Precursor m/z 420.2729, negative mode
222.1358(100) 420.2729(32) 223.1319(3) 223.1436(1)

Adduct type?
[M-H]-
Formula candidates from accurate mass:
C20H35N7O3 (+0.1 ppm), C19H40ClN5O3 (-4.3 ppm), C20H38ClF2N5 (+4.3 ppm), C22H44ClNO2S (+4.9 ppm), C22H41F2NO2S (-5.8 ppm); 33 CHNOPSFCl formulas within 10 ppm
Molecular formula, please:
C20H35N7O3
If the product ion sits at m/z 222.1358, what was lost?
C10H18N2O2
Molecular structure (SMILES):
CC1CN(CCCNC(=O)N2CCC(N(C)Cc3cc(=O)[nH]c(N)n3)C2)CC(C)O1
Which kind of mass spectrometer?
Bruker timsTOF Pro 2
CE:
20 eV
Collision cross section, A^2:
202.3
